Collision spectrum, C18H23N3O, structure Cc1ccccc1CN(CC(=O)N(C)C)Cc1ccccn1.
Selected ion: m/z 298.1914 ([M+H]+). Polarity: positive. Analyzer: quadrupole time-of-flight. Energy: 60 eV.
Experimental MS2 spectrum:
(119.0613 2)
(105.0707 100)
(103.0551 24)
(93.0577 3)
(92.0501 9)
(79.0553 26)
(77.0396 39)
CCS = 166.4
